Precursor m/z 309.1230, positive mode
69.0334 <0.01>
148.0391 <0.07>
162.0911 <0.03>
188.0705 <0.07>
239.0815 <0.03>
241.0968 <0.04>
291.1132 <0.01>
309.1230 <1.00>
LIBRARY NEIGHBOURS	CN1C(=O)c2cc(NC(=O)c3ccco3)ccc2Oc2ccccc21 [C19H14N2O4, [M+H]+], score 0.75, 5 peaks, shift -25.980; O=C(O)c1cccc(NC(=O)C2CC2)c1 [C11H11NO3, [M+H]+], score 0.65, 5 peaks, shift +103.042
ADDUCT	[M+H]+
FORMULA	C18H16N2O3
PRECURSOR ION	C18H17N2O3+
SMILES	c12ccc(C)cc1NC(=O)c1cc(NC(=O)C3CC3)ccc1O2
INSTRUMENT	Orbitrap ID-X
COLLISION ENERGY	20% (normalized)
